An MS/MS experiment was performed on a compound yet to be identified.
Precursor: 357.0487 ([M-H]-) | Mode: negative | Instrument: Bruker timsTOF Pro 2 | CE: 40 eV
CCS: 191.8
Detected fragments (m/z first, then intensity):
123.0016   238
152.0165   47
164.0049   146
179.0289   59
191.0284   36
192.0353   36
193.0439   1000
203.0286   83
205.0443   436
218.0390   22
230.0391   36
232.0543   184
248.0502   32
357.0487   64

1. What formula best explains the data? C16H14N4O2S2
2. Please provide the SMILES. c1(CCc2nc(=O)c3c(C)c(C)sc3[nH]2)nc(-c2cccs2)no1
